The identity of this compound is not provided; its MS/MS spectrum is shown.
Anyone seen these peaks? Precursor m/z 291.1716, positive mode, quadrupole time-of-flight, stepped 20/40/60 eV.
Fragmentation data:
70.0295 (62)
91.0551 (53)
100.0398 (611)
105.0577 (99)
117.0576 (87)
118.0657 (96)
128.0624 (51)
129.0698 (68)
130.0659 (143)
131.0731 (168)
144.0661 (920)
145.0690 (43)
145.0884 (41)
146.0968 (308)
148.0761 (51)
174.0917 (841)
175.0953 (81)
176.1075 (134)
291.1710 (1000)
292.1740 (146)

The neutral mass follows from [M+H]+ as 291.1716 - 1.0073 = 290.1643 Da.
Mass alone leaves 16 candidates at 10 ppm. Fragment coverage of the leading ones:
C16H22N2O3 +4.4 ppm, 92%
C10H23N6O2P +8.0 ppm, 53%
C9H19FN8O2 +9.7 ppm, 63%
The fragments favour C16H22N2O3 (+4.4 ppm; RDBE 7).
Given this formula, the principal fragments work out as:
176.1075 C11H14NO+, loss of C5H9NO2
174.0917 C11H12NO+, loss of C5H11NO2
146.0968 C10H12N+, loss of C6H11NO3
144.0661 C6H10NO3+, loss of C10H13N
131.0731 C9H9N+, loss of C7H14NO3
130.0659 C9H8N+, loss of C7H15NO3
118.0657 C8H8N+, loss of C8H15NO3
105.0577 C7H7N+, loss of C9H16NO3
100.0398 C4H6NO2+, loss of C12H17NO
Structural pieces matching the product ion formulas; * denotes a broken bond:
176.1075 *C(=O)c1cc(C2CC2)[nH]c1C1CC1
174.0917 *C(=O)c1cc(C2CC2)[nH]c1C1CC1
146.0968 *c1cc(C2CC2)[nH]c1C1CC1
144.0661 *C(=O)N1CC(O)C(OC)C1
The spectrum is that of rac-(3R,4R)-1-(2,5-dicyclopropyl-1H-pyrrole-3-carbonyl)-4-methoxypyrrolidin-3-ol, C16H22N2O3, SMILES COC1CN(C(=O)c2cc(C3CC3)[nH]c2C2CC2)CC1O.
